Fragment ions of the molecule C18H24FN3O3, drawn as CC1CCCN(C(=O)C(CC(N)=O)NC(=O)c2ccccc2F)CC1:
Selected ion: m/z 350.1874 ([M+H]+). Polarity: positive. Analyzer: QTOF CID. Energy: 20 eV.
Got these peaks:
114.128:35[C7H16N+] 123.025:10[C7H4FO+] 140.108:14[C8H14NO+] 194.118:32[C11H16NO2+] 209.073:27[C10H10FN2O2+] 237.068:32[C11H10FN2O3+] 333.162:100[C18H22FN2O3+]
